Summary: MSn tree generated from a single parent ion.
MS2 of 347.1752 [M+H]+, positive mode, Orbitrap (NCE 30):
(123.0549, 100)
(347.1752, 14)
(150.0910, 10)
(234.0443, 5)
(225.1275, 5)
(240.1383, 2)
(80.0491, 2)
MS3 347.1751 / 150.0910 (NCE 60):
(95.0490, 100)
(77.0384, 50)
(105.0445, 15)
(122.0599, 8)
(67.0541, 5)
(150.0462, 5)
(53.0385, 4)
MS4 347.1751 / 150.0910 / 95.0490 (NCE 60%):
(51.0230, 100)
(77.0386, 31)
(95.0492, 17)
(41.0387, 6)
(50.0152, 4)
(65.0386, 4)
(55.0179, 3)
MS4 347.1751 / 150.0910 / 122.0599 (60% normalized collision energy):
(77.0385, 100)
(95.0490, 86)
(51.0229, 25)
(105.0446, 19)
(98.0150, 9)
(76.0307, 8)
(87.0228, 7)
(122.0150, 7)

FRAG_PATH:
C22H23N2O2+, minus C13H11NO gives C9H12NO+, minus C3H5N gives C6H7O+
C22H23N2O2+, minus C13H11NO gives C9H12NO+, minus C2H4 gives C7H8NO+
Question: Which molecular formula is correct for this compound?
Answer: C22H22N2O2
Question: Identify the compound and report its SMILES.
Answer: CCOc1ccc(C(Cc2ccccc2)NC(=O)c2ccncc2)cc1
Question: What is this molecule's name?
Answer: N-[1-(4-ethoxyphenyl)-2-phenylethyl]isonicotinamide
